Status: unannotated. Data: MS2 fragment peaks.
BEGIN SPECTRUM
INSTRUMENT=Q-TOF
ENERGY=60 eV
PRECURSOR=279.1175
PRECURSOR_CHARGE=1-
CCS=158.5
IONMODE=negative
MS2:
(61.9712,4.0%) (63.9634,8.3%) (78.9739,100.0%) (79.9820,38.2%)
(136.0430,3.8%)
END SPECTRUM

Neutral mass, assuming [M-H]-: 279.1175 + 1.0073 = 280.1248 Da.
25 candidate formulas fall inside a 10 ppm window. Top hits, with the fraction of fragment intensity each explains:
C14H20N2O2S +0.8 ppm, 100%
C11H21FN2O3S -3.3 ppm, 100%
C15H21O3P +6.9 ppm, 92%
Tied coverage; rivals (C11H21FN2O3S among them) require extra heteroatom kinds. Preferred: C14H20N2O2S, +0.8 ppm, RDBE 6.
Top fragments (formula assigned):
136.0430 C4H10NO2S-, loss of C10H9N
79.9820 H2NO2S-, loss of C14H17N
78.9739 HNO2S-, loss of C14H18N
63.9634 O2S-, loss of C14H19N2
61.9712 NOS-, loss of C14H19NO
Explained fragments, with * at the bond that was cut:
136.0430 *NS(=O)(=O)CCCC
79.9820 *NS(*)(=O)=O
78.9739 *NS(*)(=O)=O
The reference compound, CCCCS(=O)(=O)NCCc1c[nH]c2ccccc12, has the formula C14H20N2O2S.
